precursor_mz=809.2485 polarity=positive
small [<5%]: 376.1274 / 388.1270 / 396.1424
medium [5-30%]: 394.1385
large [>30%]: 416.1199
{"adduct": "[2M+Na]+", "formula": "C19H18F3N3O3", "instrument": "Bruker timsTOF Pro 2", "collision_energy": "60 eV", "ccs": "261.0"}
